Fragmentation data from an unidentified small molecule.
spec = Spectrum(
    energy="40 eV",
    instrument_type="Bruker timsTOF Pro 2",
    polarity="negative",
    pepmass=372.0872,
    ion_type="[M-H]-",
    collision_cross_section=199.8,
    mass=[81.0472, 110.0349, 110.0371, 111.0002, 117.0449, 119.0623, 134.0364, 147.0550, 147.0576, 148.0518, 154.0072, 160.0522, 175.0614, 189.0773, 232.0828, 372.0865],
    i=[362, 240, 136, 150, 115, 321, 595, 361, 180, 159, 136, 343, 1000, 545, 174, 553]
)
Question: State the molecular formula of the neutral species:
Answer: C17H16ClN5O3
Question: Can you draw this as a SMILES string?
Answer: COc1ccc(Cl)cc1CNC(=O)c1cnn(-c2ccc(=O)[nH]n2)c1C
